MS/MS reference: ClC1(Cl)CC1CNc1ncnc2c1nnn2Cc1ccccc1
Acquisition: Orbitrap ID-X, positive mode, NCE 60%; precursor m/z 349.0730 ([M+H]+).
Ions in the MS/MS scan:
(51.023, 5)
(65.038, 5)
(86.999, 14)
(91.054, 100)
